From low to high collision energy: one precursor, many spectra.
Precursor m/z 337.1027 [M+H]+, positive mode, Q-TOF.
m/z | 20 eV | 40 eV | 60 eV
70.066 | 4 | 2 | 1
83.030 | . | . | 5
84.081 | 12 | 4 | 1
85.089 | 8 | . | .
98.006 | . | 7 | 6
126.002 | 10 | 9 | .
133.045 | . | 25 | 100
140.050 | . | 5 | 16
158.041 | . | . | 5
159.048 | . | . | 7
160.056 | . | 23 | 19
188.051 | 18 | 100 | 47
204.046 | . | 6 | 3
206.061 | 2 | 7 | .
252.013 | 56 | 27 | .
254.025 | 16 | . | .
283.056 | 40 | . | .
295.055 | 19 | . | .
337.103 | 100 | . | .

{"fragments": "295.055 C13H12FN2O3S+; 283.056 C12H12FN2O3S+; 252.013 C11H7FNO3S+; 188.051 C11H7FNO+; 160.056 C10H7FN+; 140.050 C10H6N+; 84.081 C5H10N+", "formula": "C16H17FN2O3S", "name": "N-(cyclopropylmethyl)-2-(4-fluorophenoxy)-N-methylpyridine-3-sulfonamide", "smiles": "CN(CC1CC1)S(=O)(=O)c1cccnc1Oc1ccc(F)cc1"}
